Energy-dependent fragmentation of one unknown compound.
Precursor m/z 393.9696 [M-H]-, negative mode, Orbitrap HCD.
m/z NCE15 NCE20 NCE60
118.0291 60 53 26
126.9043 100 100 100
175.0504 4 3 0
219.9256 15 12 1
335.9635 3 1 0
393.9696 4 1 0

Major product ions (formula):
219.9256 C5H3INO-, 126.9043 I-, 118.0291 C7H4NO-
Determine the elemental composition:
C14H10IN3O3
Structure, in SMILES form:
N#Cc1ccccc1OCC(=O)NN=Cc1ccc(I)o1
